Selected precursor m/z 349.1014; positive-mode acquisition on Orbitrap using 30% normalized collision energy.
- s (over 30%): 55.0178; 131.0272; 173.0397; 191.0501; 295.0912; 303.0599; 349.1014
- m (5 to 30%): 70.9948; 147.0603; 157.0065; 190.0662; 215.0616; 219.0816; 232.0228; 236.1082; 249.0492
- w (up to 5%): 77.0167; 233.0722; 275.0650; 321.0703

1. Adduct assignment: [M+H]+
2. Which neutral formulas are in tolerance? C17H17FN2O3S (-0.8 ppm), C9H19ClF2N6O2S (-1.6 ppm), C18H10F2N6 (+1.8 ppm), C14H15F3N2O5 (+2.3 ppm), C13H26Cl2O4S (+3.6 ppm); 55 CHNOPSFCl formulas within 5 ppm
3. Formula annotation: C17H17FN2O3S
4. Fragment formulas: 295.0912 C14H16FN2O2S+; 191.0501 C11H8FO2+; 55.0178 C3H3O+
5. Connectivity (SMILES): CCOC(=O)C1=C(C)N=C2SCCC(=O)N2C1c1cccc(F)c1
